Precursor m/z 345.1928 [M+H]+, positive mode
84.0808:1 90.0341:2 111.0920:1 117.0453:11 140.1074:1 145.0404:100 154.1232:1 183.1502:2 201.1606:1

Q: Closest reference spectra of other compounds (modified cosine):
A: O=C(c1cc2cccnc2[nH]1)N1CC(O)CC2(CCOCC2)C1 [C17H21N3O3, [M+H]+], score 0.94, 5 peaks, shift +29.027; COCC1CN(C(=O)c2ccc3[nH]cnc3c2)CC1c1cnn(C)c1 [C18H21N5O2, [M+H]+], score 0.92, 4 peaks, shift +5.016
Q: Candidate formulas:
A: C18H24N4O3 (+2.0 ppm), C11H29N4O6P (+8.9 ppm), C18H29FO3S (+9.8 ppm); 43 CHNOPSFCl formulas within 10 ppm
Q: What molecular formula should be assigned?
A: C18H24N4O3
Q: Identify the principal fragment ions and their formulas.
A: 145.0404 C8H5N2O+, 117.0453 C7H5N2+
Q: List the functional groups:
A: amide, alcohol, benzene ring, piperidine, pyrazole
Q: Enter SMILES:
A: CCC(CO)NC(=O)C1CCCN(C(=O)c2ccc3[nH]ncc3c2)C1
Q: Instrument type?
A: Bruker timsTOF Pro 2
Q: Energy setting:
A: 40 eV
Q: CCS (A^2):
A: 187.2
